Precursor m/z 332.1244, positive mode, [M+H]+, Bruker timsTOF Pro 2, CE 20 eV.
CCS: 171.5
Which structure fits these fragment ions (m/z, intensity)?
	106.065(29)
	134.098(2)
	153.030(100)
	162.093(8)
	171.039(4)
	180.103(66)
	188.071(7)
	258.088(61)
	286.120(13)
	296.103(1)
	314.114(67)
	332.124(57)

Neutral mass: 331.1168. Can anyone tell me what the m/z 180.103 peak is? C10H14NO2+. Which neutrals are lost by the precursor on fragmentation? H2O (water) to 314.114. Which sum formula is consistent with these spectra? C16H17N3O5. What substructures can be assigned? carboxylic acid; amide; benzene ring; pyrimidine. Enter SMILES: c1cc(NC(=O)c2c[nH]c(=O)n(C)c2=O)ccc1CC(C)C(=O)O.
